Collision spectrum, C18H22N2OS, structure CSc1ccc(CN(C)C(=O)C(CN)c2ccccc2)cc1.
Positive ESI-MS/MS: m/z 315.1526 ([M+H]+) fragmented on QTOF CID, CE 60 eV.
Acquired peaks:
139.039|5
137.043|81 C8H9S+
122.019|100 C7H6S+
121.011|27 C7H5S+
104.062|2 C8H8+
91.054|3 C7H7+
78.046|9 C6H6+
Ion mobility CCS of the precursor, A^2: 179.6
